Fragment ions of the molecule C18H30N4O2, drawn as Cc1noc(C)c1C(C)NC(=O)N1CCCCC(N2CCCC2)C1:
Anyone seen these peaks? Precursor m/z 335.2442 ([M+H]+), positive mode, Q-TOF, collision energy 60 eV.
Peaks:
141.103 24 | 124.076 31 | 98.097 91 | 96.081 6 | 84.081 10
82.065 100 | 81.070 21 | 79.054 10
